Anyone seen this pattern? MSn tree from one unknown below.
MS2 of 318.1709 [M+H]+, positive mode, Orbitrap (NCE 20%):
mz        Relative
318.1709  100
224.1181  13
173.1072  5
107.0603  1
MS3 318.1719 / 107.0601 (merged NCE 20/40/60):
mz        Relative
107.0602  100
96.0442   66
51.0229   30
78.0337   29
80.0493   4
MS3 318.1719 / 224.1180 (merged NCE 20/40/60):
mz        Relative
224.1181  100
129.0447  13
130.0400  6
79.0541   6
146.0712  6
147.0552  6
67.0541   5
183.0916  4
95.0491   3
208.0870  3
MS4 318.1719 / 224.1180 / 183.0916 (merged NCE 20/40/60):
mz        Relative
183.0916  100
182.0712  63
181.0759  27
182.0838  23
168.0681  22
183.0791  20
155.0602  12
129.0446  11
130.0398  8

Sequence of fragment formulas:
C19H20N5+, minus C13H13N3 gives C6H7N2+
C19H20N5+, minus C5H6N2 gives C14H14N3+, minus C2H3N gives C12H11N2+
Molecular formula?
C19H19N5
What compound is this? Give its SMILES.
c1ccc(N2CC3CCN(c4cnc5ccccc5n4)C3C2)nc1
Name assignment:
2-[5-(pyridin-2-yl)-octahydropyrrolo[3,4-b]pyrrol-1-yl]quinoxaline
